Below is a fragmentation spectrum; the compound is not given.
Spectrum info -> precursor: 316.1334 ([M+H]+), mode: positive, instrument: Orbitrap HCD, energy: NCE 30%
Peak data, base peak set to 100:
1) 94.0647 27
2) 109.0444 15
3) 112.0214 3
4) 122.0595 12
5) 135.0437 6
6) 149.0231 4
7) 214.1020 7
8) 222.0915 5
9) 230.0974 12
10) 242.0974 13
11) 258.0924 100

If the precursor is [M+H]+, then M = 316.1334 - 1.0073 = 315.1261 Da.
Candidate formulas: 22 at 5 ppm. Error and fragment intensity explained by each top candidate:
C12H19FN5O2P +0.3 ppm, 96%
C11H15F2N7O2 +1.9 ppm, 96%
C13H21N3O4S +2.7 ppm, 93%
C18H18FNO3 -3.0 ppm, 98%
On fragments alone C18H18FNO3 and C11H15F2N7O2 are a draw. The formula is C18H18FNO3 (-3.0 ppm, RDBE 10).
The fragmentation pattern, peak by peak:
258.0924 C15H13FNO2+, loss of C3H6O
242.0974 C15H13FNO+, loss of C3H6O2 (methyl acetate or propionic acid)
230.0974 C14H13FNO+, loss of C4H6O2
214.1020 C14H13FN+, loss of C4H6O3
122.0595 C7H8NO+, loss of C11H11FO2
109.0444 C7H6F+, loss of C11H13NO3; fluorobenzyl
94.0647 C6H8N+, loss of C12H11FO3
All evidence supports C18H18FNO3 with the connectivity O=C(Cc1ccc(F)cc1)Nc1cccc(C2OCCCO2)c1.
